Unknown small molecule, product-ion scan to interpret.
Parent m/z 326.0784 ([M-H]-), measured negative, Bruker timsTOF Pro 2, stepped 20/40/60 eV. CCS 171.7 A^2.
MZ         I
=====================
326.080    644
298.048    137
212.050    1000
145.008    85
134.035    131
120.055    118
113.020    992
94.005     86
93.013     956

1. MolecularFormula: C14H15F2N3O2S
2. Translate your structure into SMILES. Cn1nccc1S(=O)(=O)NC1(c2c(F)cccc2F)CCC1
